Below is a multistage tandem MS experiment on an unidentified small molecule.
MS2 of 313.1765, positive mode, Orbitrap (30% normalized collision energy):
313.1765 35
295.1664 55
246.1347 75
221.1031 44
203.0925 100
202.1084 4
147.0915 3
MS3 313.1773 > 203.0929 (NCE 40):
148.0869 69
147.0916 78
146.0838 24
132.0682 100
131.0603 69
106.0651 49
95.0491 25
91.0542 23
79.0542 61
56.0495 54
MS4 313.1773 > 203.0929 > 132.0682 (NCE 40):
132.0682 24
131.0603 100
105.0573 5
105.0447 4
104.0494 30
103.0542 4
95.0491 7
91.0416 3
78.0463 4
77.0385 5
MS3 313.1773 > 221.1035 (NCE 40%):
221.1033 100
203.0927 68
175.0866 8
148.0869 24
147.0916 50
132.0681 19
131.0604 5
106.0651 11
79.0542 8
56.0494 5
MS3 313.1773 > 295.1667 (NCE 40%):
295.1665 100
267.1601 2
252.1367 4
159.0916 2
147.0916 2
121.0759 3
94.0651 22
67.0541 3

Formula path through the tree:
C16H21N6O+ -(C6H10N2)-> C10H11N4O+
C16H21N6O+ -(H2O)-> C16H19N6+
{"adduct": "[M+H]+", "formula": "C16H20N6O", "smiles": "Cc1nn(C)c(C)c1-c1cc(C(=O)NCCn2cccc2)[nH]n1"}
